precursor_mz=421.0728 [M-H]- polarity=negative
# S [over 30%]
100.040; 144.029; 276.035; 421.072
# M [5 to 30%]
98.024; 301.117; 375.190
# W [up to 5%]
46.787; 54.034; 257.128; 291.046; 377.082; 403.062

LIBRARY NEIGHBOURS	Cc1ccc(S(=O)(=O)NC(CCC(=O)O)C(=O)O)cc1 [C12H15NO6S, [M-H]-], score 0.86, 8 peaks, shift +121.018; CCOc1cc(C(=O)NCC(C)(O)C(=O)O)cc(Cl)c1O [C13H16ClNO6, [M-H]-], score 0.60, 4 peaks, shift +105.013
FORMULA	C15H22N2O8S2
FRAGMENTS	144.029 C5H6NO4-; 100.040 C4H6NO2-; 98.024 C4H4NO2-
SMILES	Cc1ccc(S(=O)(=O)NC(CCC(=O)O)C(=O)O)c(C)c1N(C)S(C)(=O)=O
INSTRUMENT	Orbitrap ID-X
COLLISION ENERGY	NCE 20%
